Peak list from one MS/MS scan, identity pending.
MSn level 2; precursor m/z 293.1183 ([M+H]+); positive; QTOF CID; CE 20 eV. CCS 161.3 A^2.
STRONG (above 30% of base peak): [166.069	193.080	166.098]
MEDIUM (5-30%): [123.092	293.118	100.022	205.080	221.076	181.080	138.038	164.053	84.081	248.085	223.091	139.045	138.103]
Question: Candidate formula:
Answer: C12H16N6OS
Question: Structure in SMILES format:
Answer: Cc1csc(C2CCCCN2C(=O)Cn2cnnn2)n1
